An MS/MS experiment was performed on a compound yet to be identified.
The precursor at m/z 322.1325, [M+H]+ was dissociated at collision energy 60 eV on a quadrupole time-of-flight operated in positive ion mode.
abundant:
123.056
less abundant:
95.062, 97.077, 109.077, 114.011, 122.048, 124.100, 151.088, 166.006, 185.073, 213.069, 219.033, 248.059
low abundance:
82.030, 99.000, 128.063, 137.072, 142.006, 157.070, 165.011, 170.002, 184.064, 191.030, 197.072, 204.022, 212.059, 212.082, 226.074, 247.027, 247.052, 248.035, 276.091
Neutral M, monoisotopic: 321.1244. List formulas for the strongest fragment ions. 248.059 C12H11ClN3O+, 166.006 C8H5ClNO+, 109.077 C6H9N2+. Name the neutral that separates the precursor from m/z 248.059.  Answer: C4H10O. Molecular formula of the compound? C16H20ClN3O2. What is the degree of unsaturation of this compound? 8. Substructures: amide, benzene ring, pyrazole, aryl chloride. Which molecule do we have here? N-(3-chloro-2-ethoxyphenyl)-1-ethyl-3,5-dimethyl-1H-pyrazole-4-carboxamide. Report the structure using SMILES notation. CCOc1c(Cl)cccc1NC(=O)c1c(C)nn(CC)c1C.
